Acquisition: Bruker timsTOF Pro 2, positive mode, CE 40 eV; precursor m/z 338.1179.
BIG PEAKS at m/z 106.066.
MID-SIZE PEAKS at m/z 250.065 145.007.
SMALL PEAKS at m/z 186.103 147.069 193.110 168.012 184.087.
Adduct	[M+H]+
Precursor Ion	C15H20N3O4S+
Fragments	250.065 C11H12N3O2S+, 145.007 C4H5N2O2S+, 106.066 C7H8N+
Formula	C15H19N3O4S
Smiles	CCC(Cc1ccc(NS(=O)(=O)c2ccn(C)n2)cc1)C(=O)O
